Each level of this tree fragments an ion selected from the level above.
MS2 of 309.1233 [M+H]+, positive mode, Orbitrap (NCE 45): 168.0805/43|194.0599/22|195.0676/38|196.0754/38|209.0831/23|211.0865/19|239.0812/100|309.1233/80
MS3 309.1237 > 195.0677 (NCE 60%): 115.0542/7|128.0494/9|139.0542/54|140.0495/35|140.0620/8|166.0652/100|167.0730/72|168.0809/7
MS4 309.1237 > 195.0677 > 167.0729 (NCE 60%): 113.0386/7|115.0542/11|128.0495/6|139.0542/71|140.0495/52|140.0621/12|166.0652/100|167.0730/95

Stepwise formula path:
C18H17N2O3+ -(C5H8NO2)-> C13H9NO+ -(CO)-> C12H9N+
formula: C18H16N2O3
smiles: O=C(NC1CCOC1)c1cc(-c2ccco2)nc2ccccc12
